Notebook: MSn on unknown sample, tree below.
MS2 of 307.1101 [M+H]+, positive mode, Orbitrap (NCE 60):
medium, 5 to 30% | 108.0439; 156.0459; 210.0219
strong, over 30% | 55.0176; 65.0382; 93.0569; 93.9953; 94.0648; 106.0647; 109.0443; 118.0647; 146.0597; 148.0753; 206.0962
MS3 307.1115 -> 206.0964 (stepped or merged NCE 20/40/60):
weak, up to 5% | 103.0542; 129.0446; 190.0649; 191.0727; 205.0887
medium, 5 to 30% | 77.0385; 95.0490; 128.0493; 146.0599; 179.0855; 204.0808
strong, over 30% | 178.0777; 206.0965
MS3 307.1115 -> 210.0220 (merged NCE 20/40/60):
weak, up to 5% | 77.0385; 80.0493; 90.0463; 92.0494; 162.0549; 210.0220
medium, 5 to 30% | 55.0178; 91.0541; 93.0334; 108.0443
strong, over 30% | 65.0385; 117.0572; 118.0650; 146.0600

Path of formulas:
C15H19N2O3S+ -(C6H11N)-> C9H8NO3S+
{"formula": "C15H18N2O3S", "smiles": "CNS(=O)(=O)c1ccc(NC(=O)C2CC3C=CC2C3)cc1"}
